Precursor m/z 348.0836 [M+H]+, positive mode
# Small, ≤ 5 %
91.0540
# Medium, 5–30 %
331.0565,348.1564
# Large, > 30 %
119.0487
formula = C16H17N3O2S2
precursor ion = C16H18N3O2S2+
instrument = Orbitrap ID-X
collision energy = NCE 20
